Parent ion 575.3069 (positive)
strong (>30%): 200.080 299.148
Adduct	[2M+Na]+
Formula	C14H20N4O2
Smiles	CC(C)(C)NC(=O)Nc1ncccc1OCCCC#N
Instrument	Bruker timsTOF Pro 2
Collision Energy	20/40/60 eV combined
Ccs	244.3
